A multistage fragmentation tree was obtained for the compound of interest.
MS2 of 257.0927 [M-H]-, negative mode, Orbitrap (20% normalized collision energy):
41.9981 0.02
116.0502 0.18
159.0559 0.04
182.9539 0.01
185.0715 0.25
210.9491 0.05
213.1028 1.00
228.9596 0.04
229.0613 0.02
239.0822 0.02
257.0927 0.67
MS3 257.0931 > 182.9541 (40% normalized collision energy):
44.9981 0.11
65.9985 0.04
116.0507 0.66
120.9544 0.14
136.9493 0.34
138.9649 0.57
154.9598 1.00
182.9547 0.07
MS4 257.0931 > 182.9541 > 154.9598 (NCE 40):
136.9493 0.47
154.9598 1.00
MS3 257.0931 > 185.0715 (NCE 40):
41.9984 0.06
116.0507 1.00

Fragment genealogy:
C14H13N2O3- -(C3H4O2)-> C11H9N2O-
formula	C14H14N2O3
smiles	O=C(NC1(C(=O)O)CCC1)c1cc2ccccc2[nH]1
